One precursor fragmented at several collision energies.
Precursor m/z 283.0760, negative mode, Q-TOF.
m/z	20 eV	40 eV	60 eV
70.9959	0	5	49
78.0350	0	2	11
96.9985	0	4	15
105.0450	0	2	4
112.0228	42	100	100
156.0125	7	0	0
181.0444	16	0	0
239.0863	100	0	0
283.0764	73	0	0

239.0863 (C11H15N2O2S-) dominates at low energy and 112.0228 (C5H6NS-) at high energy.
Q: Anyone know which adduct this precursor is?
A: [M-H]-
Q: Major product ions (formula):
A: 239.0863 C11H15N2O2S-; 181.0444 C8H9N2OS-; 112.0228 C5H6NS-; 78.0350 C5H4N-
Q: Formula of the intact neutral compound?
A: C12H16N2O4S
Q: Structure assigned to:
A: 2-[4-(2,5-dimethyl-1,3-thiazole-4-carbonyl)morpholin-3-yl]acetic acid
Q: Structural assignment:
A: Cc1nc(C(=O)N2CCOCC2CC(=O)O)c(C)s1
